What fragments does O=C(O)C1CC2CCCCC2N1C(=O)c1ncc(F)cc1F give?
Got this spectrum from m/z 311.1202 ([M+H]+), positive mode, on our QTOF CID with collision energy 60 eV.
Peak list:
142.0105|0.118 [C6H2F2NO+] 132.0260|0.040
114.0155|1.000 [C5H2F2N+] 91.0548|0.042
81.0704|0.028 [C6H9+] 79.0550|0.076
77.0396|0.039
Ion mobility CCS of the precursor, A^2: 161.7
